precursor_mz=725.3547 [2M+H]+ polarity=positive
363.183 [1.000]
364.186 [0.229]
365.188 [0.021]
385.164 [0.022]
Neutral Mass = 362.1743
Formula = C21H22N4O2
Instrument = Bruker timsTOF Pro 2
Collision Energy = 20 eV
Ccs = 278.9
